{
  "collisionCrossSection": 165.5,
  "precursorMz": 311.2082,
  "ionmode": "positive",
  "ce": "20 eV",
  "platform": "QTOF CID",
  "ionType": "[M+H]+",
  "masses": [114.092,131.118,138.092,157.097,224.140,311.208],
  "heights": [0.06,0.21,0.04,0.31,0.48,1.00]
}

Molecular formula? C15H26N4O3. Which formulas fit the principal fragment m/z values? 224.140 C11H18N3O2+; 157.097 C7H13N2O2+; 138.092 C8H12NO+; 131.118 C6H15N2O+; 114.092 C6H12NO+. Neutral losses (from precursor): C4H9NO (morpholine) to 224.140. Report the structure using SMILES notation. Cc1noc(C)c1C(C)CNC(=O)NCCN1CCOCC1.
